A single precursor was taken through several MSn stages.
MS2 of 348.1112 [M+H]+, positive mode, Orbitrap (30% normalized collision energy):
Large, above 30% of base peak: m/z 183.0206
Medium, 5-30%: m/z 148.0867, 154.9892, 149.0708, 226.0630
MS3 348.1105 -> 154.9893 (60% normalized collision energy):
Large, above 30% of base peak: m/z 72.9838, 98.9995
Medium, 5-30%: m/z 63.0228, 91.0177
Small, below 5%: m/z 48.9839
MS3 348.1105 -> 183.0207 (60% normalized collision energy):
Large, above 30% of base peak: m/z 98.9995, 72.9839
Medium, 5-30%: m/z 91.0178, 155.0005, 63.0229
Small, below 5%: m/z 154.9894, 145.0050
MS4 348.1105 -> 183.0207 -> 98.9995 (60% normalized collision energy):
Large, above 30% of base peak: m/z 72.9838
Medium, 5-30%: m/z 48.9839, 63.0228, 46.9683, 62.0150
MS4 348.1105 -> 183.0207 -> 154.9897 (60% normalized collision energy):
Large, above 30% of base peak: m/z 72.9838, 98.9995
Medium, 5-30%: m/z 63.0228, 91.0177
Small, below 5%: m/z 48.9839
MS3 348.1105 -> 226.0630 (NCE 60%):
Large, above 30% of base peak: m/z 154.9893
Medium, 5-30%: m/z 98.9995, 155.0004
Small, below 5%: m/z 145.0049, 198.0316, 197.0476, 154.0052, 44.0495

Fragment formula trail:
C17H19ClN3O3+ -(C10H15N3O)-> C7H4ClO2+
C17H19ClN3O3+ -(C8H11N3O)-> C9H8ClO2+ -(C4H4O2)-> C5H4Cl+
C17H19ClN3O3+ -(C8H11N3O)-> C9H8ClO2+ -(C2H4)-> C7H4ClO2+
C17H19ClN3O3+ -(C6H6N2O)-> C11H13ClNO2+
What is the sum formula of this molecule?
C17H18ClN3O3
Which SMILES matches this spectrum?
O(CC)c1ccc(C(=O)NCCNC(=O)c2ccccn2)cc1Cl
